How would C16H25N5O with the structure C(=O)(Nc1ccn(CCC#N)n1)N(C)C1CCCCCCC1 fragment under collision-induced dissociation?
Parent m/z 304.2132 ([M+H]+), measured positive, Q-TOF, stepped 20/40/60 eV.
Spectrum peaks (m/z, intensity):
x = [69.070, 84.056, 96.056, 110.035, 111.117, 137.083, 163.062, 194.104]
I = [0.04, 0.09, 0.02, 0.11, 0.02, 0.09, 0.09, 1.00]
ann = ["C5H9+", "C3H6N3+", "C4H6N3+", "C4H4N3O+", "C8H15+", "C6H9N4+", "C7H7N4O+", "C8H12N5O+"]
Collision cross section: 179.9
